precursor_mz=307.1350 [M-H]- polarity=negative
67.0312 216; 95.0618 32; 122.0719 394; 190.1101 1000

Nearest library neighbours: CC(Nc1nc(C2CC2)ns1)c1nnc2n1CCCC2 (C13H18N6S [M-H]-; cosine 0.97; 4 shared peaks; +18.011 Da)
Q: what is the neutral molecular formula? C13H20N6OS
Fragment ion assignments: 122.0719 C6H8N3-
Output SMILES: COC(C)c1nsc(NC(C)c2nnc3n2CCCC3)n1
MS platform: Bruker timsTOF Pro 2
Energy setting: 40 eV
Collision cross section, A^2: 175.6
